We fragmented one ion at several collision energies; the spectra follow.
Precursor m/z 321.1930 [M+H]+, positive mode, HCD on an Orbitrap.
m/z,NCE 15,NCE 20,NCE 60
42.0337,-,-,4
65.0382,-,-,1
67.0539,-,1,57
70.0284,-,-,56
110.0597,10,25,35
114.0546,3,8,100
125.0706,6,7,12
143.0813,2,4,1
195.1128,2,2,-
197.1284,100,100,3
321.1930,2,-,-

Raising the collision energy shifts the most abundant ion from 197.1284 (C10H17N2O2+) to 114.0546 (C5H8NO2+).
Fragments	197.1284 C10H17N2O2+, 125.0706 C6H9N2O+, 114.0546 C5H8NO2+, 110.0597 C6H8NO+, 70.0284 C3H4NO+, 67.0539 C5H7+
Formula	C16H24N4O3
Smiles	CCc1cnc(OC2CCN(C(=O)N3CCOCC3)CC2)nc1
